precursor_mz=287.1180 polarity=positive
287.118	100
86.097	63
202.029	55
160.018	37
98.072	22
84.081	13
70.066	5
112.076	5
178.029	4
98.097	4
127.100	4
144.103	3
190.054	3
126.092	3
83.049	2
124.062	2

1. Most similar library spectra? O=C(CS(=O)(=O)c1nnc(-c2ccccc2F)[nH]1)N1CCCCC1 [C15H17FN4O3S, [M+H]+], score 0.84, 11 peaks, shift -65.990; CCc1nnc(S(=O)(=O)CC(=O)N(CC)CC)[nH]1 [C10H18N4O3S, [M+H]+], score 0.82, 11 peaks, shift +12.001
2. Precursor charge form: [M+H]+
3. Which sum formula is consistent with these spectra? C11H18N4O3S
4. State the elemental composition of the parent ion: C11H19N4O3S+
5. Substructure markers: 84.081 = tetrahydropyridinium (piperidine type)
6. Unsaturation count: 5
7. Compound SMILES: CCc1nnc(S(=O)(=O)CC(=O)N2CCCCC2)[nH]1
8. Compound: 2-[(5-ethyl-4H-1,2,4-triazol-3-yl)sulfonyl]-1-(piperidin-1-yl)ethan-1-one
9. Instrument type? Bruker timsTOF Pro 2
10. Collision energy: 20/40/60 eV combined
11. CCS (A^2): 165.0
